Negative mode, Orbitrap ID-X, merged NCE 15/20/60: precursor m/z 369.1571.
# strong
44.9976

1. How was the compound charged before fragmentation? [M+HCOO]-
2. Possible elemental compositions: C10H22ClFN8O (0.0 ppm), C18H20N4O2 (+0.8 ppm), C12H26Cl2N6 (-2.2 ppm), C17H25ClN2O2 (-4.8 ppm); 18 CHNOPSFCl formulas within 5 ppm
3. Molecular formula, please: C18H20N4O2
4. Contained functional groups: methoxy, benzene ring
5. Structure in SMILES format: COc1cc(CNn2cnnc2)ccc1OCCc1ccccc1
